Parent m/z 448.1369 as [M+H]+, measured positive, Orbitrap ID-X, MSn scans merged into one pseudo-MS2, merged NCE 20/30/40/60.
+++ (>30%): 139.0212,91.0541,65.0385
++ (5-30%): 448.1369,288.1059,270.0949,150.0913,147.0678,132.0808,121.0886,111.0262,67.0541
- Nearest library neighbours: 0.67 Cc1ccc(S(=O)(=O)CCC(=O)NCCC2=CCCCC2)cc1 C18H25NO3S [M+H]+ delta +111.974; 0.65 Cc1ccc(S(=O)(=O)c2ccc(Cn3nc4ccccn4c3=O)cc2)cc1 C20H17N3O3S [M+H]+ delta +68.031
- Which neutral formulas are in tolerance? C18H26FN3O5S2 (-0.4 ppm), C21H25N3O4S2 (+2.2 ppm), C17H25N3O9S (-3.4 ppm); 123 CHNOPSFCl formulas within 5 ppm
- MolecularFormula: C21H25N3O4S2
- In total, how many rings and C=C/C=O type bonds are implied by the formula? 11
- Enter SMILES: Cc1ccc(S(=O)(=O)N(C)c2c(C)ccc(S(=O)(=O)n3nc(C)cc3C)c2C)cc1
